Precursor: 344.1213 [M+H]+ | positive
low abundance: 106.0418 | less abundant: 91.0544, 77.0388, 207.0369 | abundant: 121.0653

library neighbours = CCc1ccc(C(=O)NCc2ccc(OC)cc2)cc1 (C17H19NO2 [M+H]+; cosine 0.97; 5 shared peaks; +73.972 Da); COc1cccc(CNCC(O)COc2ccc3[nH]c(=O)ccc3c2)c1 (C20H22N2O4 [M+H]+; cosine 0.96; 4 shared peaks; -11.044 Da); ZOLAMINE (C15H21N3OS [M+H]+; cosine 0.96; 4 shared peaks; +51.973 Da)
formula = C18H15F2N3O2
diagnostic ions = 91.0544 = benzyl/tropylium, 77.0388 = phenyl
groups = amide; methoxy; benzene ring; pyrazole; aryl fluoride
smiles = COc1cccc(CNC(=O)c2ccn(-c3c(F)cccc3F)n2)c1
instrument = Bruker timsTOF Pro 2
collision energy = 40 eV
ccs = 182.7
